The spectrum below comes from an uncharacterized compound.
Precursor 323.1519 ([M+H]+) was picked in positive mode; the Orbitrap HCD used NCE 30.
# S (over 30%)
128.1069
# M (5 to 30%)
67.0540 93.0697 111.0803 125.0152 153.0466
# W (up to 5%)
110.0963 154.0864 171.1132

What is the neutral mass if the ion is [M+H]+? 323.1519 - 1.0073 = 322.1446 Da.
formula_candidates=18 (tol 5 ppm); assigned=C17H23ClN2O2; error=-0.6 ppm; rdbe=7
Major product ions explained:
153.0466 C9H10Cl+, loss of C8H14N2O2
128.1069 C7H14NO+, loss of C10H10ClNO
125.0152 C7H6Cl+, loss of C10H18N2O2; chlorobenzyl
93.0697 C7H9+, loss of C10H15ClN2O2
67.0540 C5H7+, loss of C12H17ClN2O2
Explained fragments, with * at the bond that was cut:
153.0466 *C(CC)c1ccc(Cl)cc1
128.1069 *N1C2CCC1C(CO)C2
125.0152 *C(*)c1ccc(Cl)cc1
Answer: C17H23ClN2O2, CCC(NC(=O)N1C2CCC1C(CO)C2)c1ccc(Cl)cc1
Heads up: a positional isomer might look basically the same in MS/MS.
